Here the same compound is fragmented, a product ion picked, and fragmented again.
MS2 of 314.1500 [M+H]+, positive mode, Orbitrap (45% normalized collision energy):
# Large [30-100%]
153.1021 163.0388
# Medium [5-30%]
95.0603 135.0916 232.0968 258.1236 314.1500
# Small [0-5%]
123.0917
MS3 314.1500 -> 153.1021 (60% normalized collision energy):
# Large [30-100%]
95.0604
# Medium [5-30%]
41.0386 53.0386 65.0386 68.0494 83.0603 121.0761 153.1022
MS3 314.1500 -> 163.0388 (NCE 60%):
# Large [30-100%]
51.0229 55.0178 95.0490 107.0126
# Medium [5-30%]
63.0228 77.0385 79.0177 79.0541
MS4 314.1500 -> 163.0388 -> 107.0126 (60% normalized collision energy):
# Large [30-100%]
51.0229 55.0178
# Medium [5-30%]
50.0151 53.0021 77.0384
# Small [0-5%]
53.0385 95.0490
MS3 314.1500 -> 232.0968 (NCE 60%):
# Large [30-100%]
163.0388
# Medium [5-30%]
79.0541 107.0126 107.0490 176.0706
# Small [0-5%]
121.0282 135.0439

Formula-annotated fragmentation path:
C17H20N3O3+ -(C8H13N3)-> C9H7O3+ -(C3H4O)-> C6H3O2+
C17H20N3O3+ -(C4H6N2)-> C13H14NO3+
Formula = C17H19N3O3
Smiles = O1CCOc2c1cccc2C(=O)N1CC(Cn2cc(C)cn2)C1
Name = 1-{[1-(2,3-dihydro-1,4-benzodioxine-5-carbonyl)azetidin-3-yl]methyl}-4-methyl-1H-pyrazole
